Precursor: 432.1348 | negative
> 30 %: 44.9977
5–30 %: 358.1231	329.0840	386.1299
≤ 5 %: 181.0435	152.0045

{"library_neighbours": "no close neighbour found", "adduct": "[M+HCOO]-", "neutral_mass": "387.1365", "formula": "C18H21N5O3S", "smiles": "CCNC(=O)Cn1cc(-c2csc(-c3ccc(OCC)c(OC)c3)n2)nn1", "instrument": "Orbitrap ID-X", "collision_energy": "20% (normalized)"}
